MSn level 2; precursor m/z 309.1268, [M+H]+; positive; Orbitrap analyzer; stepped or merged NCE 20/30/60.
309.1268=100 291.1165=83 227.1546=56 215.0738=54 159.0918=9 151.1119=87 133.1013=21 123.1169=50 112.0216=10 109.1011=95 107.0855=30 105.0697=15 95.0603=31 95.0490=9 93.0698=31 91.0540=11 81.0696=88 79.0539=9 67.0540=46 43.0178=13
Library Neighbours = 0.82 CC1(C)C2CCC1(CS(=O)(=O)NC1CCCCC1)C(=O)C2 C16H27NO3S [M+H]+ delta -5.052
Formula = C15H20N2O3S
Fragments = 291.1165 C15H19N2O2S+; 215.0738 C10H15O3S+; 151.1119 C10H15O+; 123.1169 C9H15+; 109.1011 C8H13+; 95.0603 C5H7N2+; 81.0696 C6H9+; 67.0540 C5H7+
Smiles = CC1(C)C2CCC1(CS(=O)(=O)Nc1ccccn1)C(=O)C2
